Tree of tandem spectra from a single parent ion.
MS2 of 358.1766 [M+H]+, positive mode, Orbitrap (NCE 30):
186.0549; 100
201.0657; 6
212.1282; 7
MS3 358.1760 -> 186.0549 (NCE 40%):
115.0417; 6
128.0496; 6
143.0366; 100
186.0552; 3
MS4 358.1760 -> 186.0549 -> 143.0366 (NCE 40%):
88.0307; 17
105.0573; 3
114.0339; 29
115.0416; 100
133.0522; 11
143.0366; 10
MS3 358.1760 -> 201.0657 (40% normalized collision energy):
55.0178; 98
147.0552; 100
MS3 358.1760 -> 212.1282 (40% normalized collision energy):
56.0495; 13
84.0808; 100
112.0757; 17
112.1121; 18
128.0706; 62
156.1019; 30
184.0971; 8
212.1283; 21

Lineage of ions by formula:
C19H24N3O4+ -(C8H16N2O2)-> C11H8NO2+ -(C2H3O)-> C9H5NO+
C19H24N3O4+ -(C8H15NO2)-> C11H9N2O2+
What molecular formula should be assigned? C19H23N3O4
Structure, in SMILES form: CCOC(=O)N1CCC(NC(=O)c2c(OC)cnc3ccccc23)CC1
